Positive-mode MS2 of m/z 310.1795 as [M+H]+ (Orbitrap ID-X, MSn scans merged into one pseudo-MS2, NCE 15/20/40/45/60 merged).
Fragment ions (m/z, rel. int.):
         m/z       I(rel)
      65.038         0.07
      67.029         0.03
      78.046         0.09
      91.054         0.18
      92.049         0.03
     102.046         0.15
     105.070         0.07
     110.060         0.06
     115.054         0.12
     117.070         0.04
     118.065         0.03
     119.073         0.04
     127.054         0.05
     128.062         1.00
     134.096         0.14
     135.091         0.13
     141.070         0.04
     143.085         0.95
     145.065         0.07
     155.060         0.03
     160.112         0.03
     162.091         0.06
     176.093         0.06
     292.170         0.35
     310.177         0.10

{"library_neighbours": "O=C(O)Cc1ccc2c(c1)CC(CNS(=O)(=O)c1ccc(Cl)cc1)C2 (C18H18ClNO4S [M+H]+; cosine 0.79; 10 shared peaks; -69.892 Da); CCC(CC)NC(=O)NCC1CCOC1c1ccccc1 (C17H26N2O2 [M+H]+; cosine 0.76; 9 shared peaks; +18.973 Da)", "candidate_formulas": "C12H27N3O4S (0.0 ppm), C20H23NO2 (-2.1 ppm), C13H20FN7O (+2.9 ppm), C13H28FN3S2 (+4.4 ppm); 11 CHNOPSFCl formulas within 5 ppm", "formula": "C20H23NO2", "precursor_ion": "C20H24NO2+", "fragments": "292.170 C20H22NO+, 143.085 C11H11+, 134.096 C9H12N+, 128.062 C10H8+, 115.054 C9H7+, 102.046 C8H6+, 91.054 C7H7+, 78.046 C6H6+", "smiles": "C(=O)(Cc1cccc(C)c1)NCC1(O)CCc2ccccc2C1"}
